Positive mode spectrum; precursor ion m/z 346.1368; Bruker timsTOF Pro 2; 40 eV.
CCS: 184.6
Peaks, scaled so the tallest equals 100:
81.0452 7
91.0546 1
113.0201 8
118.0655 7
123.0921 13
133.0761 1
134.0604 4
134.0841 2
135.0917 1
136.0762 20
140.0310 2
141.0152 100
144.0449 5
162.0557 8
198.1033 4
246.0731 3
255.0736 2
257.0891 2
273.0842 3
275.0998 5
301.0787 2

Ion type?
[M+H]+
Assigned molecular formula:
C18H17F2N3O2
Tentative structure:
CCNC(=O)N1CCc2ccc(NC(=O)c3ccc(F)c(F)c3)cc21
